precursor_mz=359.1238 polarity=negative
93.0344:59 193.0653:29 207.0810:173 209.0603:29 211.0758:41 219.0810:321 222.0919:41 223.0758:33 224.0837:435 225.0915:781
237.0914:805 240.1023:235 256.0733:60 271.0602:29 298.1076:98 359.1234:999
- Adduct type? [M-H]-
- Neutral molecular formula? C18H20N2O6
- What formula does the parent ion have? C18H19N2O6-
- Annotate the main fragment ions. 298.1076 C17H16NO4-; 256.0733 C15H12O4-; 240.1023 C15H14NO2-; 237.0914 C16H13O2-; 225.0915 C15H13O2-; 224.0837 C15H12O2-; 222.0919 C15H12NO-; 93.0344 C6H5O-
- How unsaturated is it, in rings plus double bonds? 10
- Assigned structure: NC(Cc1ccc(O)c(-c2cc(CC(N)C(=O)O)ccc2O)c1)C(=O)O
- Proposed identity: L,L-dityrosine
- MS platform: Orbitrap ID-X, MSn scans merged into one pseudo-MS2
- Collision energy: NCE 20/40/45/60 merged
